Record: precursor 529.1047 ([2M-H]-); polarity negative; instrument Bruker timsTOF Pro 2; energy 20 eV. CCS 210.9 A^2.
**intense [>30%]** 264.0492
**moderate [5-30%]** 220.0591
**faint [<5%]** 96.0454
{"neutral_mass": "265.0562", "formula": "C10H10F3NO4", "groups": "carboxylic acid; amide; furan; trifluoromethyl", "smiles": "O=C(CCC(F)(F)F)NCc1ccc(C(=O)O)o1", "name": "5-[(4,4,4-trifluorobutanamido)methyl]furan-2-carboxylic acid"}
